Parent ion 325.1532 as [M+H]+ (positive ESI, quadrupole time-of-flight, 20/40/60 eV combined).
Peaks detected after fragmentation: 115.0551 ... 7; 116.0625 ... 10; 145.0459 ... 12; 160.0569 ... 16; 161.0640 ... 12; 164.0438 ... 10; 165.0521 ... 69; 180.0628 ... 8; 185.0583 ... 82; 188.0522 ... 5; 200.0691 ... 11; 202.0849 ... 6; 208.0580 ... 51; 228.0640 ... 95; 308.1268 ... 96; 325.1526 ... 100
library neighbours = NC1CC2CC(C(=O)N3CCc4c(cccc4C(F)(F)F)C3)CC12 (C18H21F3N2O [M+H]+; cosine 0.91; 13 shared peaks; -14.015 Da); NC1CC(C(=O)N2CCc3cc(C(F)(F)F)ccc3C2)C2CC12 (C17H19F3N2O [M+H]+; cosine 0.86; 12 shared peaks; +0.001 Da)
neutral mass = 324.1449
formula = C17H19F3N2O
fragments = 308.1268 C17H17F3NO+, 228.0640 C11H9F3NO+, 208.0580 C11H8F2NO+, 185.0583 C10H8F3+, 161.0640 C10H8FN+
neutral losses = H3N (ammonia) to 308.1268
groups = amide; primary amine; benzene ring; trifluoromethyl
smiles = NC1CC(C(=O)N2CCc3c(cccc3C(F)(F)F)C2)C2CC12
